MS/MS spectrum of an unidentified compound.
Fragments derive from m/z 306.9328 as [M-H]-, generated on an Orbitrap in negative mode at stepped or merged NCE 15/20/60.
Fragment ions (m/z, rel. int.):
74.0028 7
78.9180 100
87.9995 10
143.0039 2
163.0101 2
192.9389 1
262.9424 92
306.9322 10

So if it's [M-H]-, the molecule itself is 306.9328 + 1.0073 = 307.9401 Da.
The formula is C9H4BrF3N2O2 (-2.4 ppm, RDBE 7).
The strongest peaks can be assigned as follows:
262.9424 C8H3BrF3N2-, loss of carbon dioxide (CO2)
78.9180 Br-, loss of C9H3F3N2O2; bromide
Fragment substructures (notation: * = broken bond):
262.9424 *c1cn2cc(Br)cc(C(F)(F)F)c2n1
Annotation: O=C(O)c1cn2cc(Br)cc(C(F)(F)F)c2n1, C9H4BrF3N2O2
